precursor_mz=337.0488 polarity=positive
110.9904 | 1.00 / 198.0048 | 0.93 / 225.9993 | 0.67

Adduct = [M+H]+
Formula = C15H13FN2O2S2
Fragments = 225.9993 C9H8NO2S2+, 110.9904 C5H3OS+
Smiles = O=C(Nc1ccccc1F)C1CSCN1C(=O)c1ccsc1
Instrument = Bruker timsTOF Pro 2
Collision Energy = 20 eV
Ccs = 245.8
